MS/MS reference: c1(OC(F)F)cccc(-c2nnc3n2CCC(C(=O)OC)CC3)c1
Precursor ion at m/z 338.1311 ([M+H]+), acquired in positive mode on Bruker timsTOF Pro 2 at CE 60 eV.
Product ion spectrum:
tall (above 30% of base peak): m/z 170.0417 211.1110
medium (5-30%): m/z 90.0339 92.0497 117.0450 [C7H5N2+] 120.0450 150.0357 182.0717 [C11H8N3+] 183.0800 194.0727 195.0794 208.0870 [C13H10N3+] 209.0953 210.1028 [C13H12N3+] 262.0791 [C13H10F2N3O+] 278.1109 [C14H14F2N3O+]
